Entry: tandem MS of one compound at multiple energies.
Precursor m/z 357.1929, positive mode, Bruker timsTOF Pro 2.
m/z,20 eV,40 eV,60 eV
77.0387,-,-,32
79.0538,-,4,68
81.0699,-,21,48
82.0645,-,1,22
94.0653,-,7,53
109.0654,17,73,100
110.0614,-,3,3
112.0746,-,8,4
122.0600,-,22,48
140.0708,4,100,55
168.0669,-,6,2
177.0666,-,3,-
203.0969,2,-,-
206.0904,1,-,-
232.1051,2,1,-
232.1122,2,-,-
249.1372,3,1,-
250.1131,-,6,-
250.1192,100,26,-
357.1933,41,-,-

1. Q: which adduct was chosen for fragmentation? [M+H]+
2. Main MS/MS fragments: 122.0600 C7H8NO+; 109.0654 C7H9O+; 94.0653 C6H8N+; 82.0645 C5H8N+; 81.0699 C6H9+; 79.0538 C6H7+; 77.0387 C6H5+
3. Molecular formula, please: C19H24N4O3
4. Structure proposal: CC1=C(C(=O)N2CC(N3CC(c4nc(C5CC5)no4)CC3=O)C2)CCC1
